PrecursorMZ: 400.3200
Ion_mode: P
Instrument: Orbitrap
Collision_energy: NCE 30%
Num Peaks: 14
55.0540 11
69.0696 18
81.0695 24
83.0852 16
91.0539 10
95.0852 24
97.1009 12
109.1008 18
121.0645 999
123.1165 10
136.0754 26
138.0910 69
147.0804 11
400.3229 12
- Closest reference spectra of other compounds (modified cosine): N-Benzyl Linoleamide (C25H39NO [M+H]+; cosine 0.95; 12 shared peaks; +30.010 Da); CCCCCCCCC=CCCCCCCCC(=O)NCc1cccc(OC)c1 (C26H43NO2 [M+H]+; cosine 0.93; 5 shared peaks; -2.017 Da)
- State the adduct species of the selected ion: [M+H]+
- Which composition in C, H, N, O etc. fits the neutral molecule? C26H41NO2
- formula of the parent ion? C26H42NO2+
- Main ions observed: 138.0910 C8H12NO+, 121.0645 C8H9O+
- NP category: Fatty acids / Fatty amides / N-acyl amines
- Propose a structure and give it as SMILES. C(=CCCCCCCCC(=O)NCc1cccc(OC)c1)CC=CCCCCC
- Identify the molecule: (9Z,12Z)-N-(3-Methoxybenzyl)Octadeca-9,12-Dienamide
- What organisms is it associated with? Lepidium meyenii
